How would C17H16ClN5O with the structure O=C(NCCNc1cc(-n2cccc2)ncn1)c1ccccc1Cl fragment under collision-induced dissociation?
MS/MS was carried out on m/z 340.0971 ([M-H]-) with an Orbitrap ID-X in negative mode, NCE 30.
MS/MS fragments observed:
above 30% of base peak: 41.9980 [CNO-] / 159.0667 [C8H7N4-] / 228.0880 [C11H10N5O-]. 5-30%: 340.0960 [C17H15ClN5O-].
